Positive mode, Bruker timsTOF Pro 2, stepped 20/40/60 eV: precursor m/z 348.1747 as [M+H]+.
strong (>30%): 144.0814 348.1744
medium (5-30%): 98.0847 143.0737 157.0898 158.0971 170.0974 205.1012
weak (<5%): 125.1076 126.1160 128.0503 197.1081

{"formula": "C18H25N3O2S", "smiles": "Cc1cc(CN2CCN(CCS(C)(=O)=O)CC2)c2ccccc2n1", "name": "4-{[4-(2-methanesulfonylethyl)piperazin-1-yl]methyl}-2-methylquinoline"}
